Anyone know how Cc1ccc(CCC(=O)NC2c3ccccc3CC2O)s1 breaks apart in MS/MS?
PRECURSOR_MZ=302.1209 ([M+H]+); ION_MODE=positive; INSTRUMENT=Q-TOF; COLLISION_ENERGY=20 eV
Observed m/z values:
abundant: 111.0270; 133.0654; 153.0377; 170.0643
low abundance: 105.0706; 225.0735
CCS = 165.8
